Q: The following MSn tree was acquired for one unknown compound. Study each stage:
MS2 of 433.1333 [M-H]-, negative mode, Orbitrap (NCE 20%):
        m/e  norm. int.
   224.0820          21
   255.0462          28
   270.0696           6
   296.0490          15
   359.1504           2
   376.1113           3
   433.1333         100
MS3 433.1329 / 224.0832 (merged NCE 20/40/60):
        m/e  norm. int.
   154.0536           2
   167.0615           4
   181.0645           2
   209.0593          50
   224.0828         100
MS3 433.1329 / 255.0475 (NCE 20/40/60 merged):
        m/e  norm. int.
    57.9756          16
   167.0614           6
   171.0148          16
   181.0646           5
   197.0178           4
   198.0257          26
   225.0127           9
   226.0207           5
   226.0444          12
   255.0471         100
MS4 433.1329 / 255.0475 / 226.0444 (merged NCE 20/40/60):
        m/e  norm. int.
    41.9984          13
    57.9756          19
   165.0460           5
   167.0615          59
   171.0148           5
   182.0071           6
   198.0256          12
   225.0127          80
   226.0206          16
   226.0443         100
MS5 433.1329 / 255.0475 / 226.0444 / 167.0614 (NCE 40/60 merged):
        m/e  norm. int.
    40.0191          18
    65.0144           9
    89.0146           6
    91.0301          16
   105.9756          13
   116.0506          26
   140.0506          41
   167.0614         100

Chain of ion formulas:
C23H21N4O3S-, minus C10H11NO2S gives C13H10N3O-
What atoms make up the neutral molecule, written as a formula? C23H22N4O3S. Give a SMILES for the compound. COc1ccccc1CNC(=O)CSc1nc2c(-c3ccccc3)c[nH]c2c(=O)n1C.
